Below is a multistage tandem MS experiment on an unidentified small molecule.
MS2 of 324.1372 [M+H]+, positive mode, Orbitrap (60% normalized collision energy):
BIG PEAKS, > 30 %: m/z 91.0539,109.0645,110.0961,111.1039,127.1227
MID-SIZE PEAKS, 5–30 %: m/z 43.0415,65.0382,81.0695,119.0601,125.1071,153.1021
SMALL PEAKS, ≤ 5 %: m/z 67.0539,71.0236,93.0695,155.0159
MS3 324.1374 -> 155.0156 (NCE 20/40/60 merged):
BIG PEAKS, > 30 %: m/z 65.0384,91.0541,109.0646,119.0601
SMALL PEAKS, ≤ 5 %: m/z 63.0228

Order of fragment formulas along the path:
C15H22N3O3S+ -(C8H15N3O)-> C7H7O2S+
{"formula": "C15H21N3O3S", "class": "Benzenoids > Benzene and substituted derivatives > Benzenesulfonamides", "name": "gliclazide", "smiles": "Cc1ccc(S(=O)(=O)NC(=O)NN2CC3CCCC3C2)cc1"}
